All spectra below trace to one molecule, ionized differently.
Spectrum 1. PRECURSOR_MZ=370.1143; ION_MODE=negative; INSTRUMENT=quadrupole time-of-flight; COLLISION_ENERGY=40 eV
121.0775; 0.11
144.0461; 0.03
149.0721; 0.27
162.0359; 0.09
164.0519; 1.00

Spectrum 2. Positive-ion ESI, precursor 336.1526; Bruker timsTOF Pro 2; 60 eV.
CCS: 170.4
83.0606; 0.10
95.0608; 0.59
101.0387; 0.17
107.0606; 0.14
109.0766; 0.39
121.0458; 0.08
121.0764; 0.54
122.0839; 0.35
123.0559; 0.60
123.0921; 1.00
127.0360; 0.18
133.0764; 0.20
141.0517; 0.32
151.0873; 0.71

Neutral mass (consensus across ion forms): 335.1449 from 370.1143 as [M+Cl]-; 335.1453 from 336.1526 as [M+H]+
FORMULA	C17H19F2N3O2
FRAGMENTS	from the [M+Cl]- precursor, 164.0519 C9H7FNO-, 162.0359 C9H5FNO-, 149.0721 C8H9N2O-, 121.0775 C7H9N2-
SMILES	Cc1c[nH]c(C2(NC(=O)CCc3cccc(F)c3F)CCOC2)n1
NAME	3-(2,3-difluorophenyl)-N-[3-(4-methyl-1H-imidazol-2-yl)oxolan-3-yl]propanamide
